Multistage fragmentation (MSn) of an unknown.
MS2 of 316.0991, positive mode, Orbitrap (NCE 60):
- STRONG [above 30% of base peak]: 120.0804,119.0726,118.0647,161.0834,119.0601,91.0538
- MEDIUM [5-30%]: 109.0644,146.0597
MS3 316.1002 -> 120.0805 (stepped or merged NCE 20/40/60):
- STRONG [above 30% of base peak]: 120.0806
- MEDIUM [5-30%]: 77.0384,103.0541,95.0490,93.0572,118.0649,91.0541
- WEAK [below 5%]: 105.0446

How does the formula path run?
C17H18NO3S+ -(C9H8O3S)-> C8H10N+
Note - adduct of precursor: [M+H]+. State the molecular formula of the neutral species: C17H17NO3S. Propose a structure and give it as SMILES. Cc1ccc(S(=O)(=O)CC(=O)N2CCc3ccccc32)cc1.
